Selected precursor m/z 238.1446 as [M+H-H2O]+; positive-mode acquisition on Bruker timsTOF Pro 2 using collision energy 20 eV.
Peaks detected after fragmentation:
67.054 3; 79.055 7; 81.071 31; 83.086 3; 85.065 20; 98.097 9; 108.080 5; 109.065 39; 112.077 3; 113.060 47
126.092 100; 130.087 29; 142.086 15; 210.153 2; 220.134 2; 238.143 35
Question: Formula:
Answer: C13H21NO4
Question: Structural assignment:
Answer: C1(C(=O)NCC(CC2CC2)C(=O)O)CCCOC1
